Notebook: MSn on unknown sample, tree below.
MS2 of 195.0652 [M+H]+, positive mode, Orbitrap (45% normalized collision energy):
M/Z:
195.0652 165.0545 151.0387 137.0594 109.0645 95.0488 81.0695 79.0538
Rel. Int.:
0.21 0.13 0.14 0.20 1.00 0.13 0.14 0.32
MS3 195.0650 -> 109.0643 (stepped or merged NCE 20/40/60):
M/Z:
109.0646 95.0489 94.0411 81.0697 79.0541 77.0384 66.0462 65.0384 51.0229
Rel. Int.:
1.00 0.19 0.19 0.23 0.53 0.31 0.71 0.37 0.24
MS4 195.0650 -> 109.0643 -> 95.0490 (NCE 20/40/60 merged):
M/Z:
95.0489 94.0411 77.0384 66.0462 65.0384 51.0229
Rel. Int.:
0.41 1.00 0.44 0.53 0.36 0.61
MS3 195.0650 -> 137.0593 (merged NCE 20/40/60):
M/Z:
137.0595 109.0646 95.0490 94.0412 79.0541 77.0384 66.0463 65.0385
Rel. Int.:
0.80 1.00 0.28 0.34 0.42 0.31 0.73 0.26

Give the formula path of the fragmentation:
C10H11O4+ -(C3H2O3)-> C7H9O+ -(CH2)-> C6H7O+
C10H11O4+ -(C2H2O2)-> C8H9O2+
Predicted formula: C10H10O4
Compound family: Isocoumarans
Q: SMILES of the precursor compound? c12c(cc(OC)cc1OC)COC2=O
Name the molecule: 5,7-Dimethoxyphthalide
Known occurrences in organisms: Helichrysum italicum
